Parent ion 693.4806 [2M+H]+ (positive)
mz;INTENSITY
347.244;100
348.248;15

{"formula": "C19H30N4O2", "instrument": "Bruker timsTOF Pro 2", "collision_energy": "20 eV", "ccs": "266.6"}
